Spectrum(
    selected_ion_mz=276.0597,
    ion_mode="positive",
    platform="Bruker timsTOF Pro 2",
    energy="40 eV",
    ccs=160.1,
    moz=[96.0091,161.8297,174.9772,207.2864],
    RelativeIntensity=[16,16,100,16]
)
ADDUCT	[M+H-H2O]+
FORMULA	C12H14ClF2NO3
GROUPS	amide, alcohol, benzene ring, aryl fluoride, aryl chloride
SMILES	CN(CC(CO)CO)C(=O)c1cc(F)c(Cl)cc1F
